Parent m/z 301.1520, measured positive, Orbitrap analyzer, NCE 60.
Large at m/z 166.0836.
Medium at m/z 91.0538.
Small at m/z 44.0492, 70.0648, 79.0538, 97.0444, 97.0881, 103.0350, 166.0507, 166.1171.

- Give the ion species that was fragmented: [M+H]+
- Molecular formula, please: C15H19F3N2O
- What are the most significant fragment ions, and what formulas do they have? 166.0836 C7H11F3N+; 91.0538 C7H7+
- Are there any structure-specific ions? 91.0538 = benzyl/tropylium
- Putative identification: N-benzyl-2-[4-(trifluoromethyl)piperidin-1-yl]acetamide
- Which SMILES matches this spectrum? C(C(=O)NCc1ccccc1)N1CCC(C(F)(F)F)CC1
